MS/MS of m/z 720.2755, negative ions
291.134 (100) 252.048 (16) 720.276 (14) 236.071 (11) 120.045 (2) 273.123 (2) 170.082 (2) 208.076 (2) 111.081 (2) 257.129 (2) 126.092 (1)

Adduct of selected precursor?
[M-H]-
Molecular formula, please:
C41H43N3O7S
Interpret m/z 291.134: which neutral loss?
C26H23NO3S
Output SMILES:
O=C(CCCCCCC(=O)Nc1ccc(C2OC(CSc3nc(-c4ccccc4)c(-c4ccccc4)o3)CC(c3ccc(CO)cc3)O2)cc1)NO
Can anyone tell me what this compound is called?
Tubacin
Instrument:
Orbitrap ID-X
Energy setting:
20% (normalized)
